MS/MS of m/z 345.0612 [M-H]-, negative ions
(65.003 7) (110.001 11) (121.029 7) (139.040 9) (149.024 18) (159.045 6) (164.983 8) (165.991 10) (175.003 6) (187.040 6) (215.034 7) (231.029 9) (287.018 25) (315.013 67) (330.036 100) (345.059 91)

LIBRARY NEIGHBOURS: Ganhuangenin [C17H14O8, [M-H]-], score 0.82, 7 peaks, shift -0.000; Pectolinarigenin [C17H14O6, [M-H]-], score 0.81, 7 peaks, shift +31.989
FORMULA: C17H14O8
PRECURSOR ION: C17H13O8-
CLASS: Flavonoids / O-methylated flavonoids
NAME: Axillarin
SMILES: COc1c(O)cc2oc(-c3ccc(O)c(O)c3)c(OC)c(=O)c2c1O
REPORTED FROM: Artemisia annua, Iva hayesiana and others
INSTRUMENT: Orbitrap ID-X, MSn scans merged into one pseudo-MS2
COLLISION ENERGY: stepped or merged NCE 20/30/40/60
